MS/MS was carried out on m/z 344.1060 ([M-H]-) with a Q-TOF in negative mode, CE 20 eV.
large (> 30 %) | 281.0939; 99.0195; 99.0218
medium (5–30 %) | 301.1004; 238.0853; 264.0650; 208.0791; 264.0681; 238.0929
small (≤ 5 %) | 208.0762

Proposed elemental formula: C17H16FN3O4. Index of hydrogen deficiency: 11. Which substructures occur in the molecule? amide, methoxy, benzene ring, aryl fluoride. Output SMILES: COc1ccc(-c2ccc(C(=O)NC(C(N)=O)C(N)=O)c(F)c2)cc1.
